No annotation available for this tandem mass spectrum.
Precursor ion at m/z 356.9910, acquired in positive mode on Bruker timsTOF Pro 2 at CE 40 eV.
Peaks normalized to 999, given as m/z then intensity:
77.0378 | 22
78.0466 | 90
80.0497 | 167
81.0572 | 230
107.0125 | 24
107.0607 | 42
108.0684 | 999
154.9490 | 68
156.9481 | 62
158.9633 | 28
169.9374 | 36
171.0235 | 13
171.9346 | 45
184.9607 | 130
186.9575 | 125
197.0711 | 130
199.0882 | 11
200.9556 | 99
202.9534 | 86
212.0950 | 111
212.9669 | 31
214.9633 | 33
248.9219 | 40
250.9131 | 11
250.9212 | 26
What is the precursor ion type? [M+H]+. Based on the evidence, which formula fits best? C13H13BrN2O3S. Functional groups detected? methoxy; sulfonamide; benzene ring; pyridine; aryl bromide. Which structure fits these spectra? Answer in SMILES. COc1cc(S(=O)(=O)Nc2cccc(C)n2)ccc1Br.
